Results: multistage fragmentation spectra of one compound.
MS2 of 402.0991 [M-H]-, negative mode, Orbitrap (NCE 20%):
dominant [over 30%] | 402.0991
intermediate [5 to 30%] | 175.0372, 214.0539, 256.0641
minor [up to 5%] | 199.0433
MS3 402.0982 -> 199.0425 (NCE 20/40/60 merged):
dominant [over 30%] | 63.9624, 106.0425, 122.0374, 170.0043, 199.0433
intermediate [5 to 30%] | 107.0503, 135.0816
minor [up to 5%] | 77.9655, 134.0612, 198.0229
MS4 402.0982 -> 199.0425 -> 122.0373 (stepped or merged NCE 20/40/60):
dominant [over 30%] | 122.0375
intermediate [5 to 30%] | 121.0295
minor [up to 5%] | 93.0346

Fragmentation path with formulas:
C18H19F3NO4S- -(C9H8F3NO)-> C9H11O3S-
Anyone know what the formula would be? C18H20F3NO4S
Predicted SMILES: CCOc1ccc(S(=O)(=O)NCC(O)c2ccc(C(F)(F)F)cc2)cc1C
